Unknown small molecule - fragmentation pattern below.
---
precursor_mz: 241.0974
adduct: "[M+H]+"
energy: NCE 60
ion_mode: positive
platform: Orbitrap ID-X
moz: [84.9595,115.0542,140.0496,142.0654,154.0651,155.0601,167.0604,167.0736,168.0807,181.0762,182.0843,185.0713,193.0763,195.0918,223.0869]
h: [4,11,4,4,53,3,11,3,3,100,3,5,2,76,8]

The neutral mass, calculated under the [M+H]+ assumption, is 241.0974 - 1.0073 = 240.0901 Da.
Within 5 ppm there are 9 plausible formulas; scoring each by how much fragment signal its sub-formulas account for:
C6H14ClFN6O -0.2 ppm, 8%
C14H12N2O2 +1.0 ppm, 99%
C11H13FN2O3 -3.7 ppm, 5%
C6H16N4O4S +3.7 ppm, 94%
C9H13ClN6 +4.6 ppm, 6%
Taking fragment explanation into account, C14H12N2O2 ranks highest (+1.0 ppm; RDBE 10).
The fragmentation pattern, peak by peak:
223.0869 C14H11N2O+, loss of water (H2O)
195.0918 C13H11N2+, loss of formic acid (or H2O + CO) (CH2O2)
181.0762 C12H9N2+, loss of acetic acid (C2H4O2)
167.0604 C11H7N2+, loss of C3H6O2 (methyl acetate or propionic acid)
Biosynthetic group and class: Alkaloids; Tryptophan alkaloids
Source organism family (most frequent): Simaroubaceae
The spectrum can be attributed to 3-(9H-pyrido(3,4-b)indol-1-yl)propanoic acid, C14H12N2O2, O=C(O)CCc1nccc2c1[nH]c1ccccc12.
